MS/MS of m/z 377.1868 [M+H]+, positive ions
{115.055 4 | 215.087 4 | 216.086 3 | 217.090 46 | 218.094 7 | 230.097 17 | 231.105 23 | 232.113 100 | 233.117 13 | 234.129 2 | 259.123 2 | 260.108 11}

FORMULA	C23H24N2O3
FRAGMENTS	260.108 C18H14NO+; 232.113 C17H14N+; 230.097 C17H12N+; 217.090 C16H11N+; 215.087 C17H11+
SMILES	Cc1nc2ccccc2c(-c2ccccc2)c1CC(=O)NC1CCOCC1O
INSTRUMENT	Bruker timsTOF Pro 2
COLLISION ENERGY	60 eV
CCS	194.0
